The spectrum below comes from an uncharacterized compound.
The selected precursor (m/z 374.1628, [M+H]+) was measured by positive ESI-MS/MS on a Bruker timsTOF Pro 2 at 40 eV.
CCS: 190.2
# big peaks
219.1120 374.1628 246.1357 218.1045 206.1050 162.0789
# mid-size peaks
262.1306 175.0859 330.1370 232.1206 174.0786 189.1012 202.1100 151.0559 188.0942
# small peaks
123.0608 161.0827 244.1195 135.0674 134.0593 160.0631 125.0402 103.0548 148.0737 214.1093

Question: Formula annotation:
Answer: C18H20FN5O3
Question: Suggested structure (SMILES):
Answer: OC(COc1ccc(F)cc1)Cn1cnc2c(N3CCOCC3)ncnc21
Question: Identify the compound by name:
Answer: 1-(4-fluorophenoxy)-3-[6-(morpholin-4-yl)-9H-purin-9-yl]propan-2-ol
